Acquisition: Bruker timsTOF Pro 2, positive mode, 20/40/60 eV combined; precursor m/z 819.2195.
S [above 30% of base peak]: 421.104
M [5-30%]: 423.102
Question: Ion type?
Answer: [2M+Na]+
Question: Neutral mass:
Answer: 398.1146
Question: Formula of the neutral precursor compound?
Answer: C20H19ClN4O3
